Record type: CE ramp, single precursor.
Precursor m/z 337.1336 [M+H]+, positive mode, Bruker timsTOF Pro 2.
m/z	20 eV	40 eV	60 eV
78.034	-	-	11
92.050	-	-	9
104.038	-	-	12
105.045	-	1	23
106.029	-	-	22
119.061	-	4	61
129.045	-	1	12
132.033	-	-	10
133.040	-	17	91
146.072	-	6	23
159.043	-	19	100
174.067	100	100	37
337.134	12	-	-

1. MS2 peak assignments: 174.067 C9H8N3O+; 146.072 C8H8N3+; 133.040 C7H5N2O+; 129.045 C8H5N2+; 119.061 C7H7N2+; 106.029 C6H4NO+; 105.045 C6H5N2+; 104.038 C6H4N2+
2. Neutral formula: C15H20N4O3S
3. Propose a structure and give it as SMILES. CC1CN(C(=O)c2c[nH]cc2-c2cnn(C)c2)CCS(=O)(=O)C1
4. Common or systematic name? 6-methyl-4-[4-(1-methyl-1H-pyrazol-4-yl)-1H-pyrrole-3-carbonyl]-1lambda6,4-thiazepane-1,1-dione
